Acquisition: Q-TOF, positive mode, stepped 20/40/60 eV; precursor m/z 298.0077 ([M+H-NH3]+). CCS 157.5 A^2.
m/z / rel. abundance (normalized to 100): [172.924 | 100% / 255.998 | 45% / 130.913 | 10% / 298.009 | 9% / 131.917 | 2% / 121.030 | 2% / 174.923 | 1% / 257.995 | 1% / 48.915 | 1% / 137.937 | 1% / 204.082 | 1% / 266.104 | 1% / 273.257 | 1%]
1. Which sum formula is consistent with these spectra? C12H15BrN2O3
2. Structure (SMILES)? NC(=O)CC1CCCCN1C(=O)c1ccoc1Br
